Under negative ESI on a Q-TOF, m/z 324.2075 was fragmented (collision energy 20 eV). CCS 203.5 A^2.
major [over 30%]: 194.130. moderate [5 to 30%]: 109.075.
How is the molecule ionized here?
[M-H]-
Exact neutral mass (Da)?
325.2154
Suggest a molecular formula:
C20H27N3O
Label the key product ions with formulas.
194.130 C10H16N3O-; 109.075 C6H9N2-
Write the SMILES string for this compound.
CCCc1cc(C(=O)N(CCC)C2CCc3ccccc3C2)[nH]n1
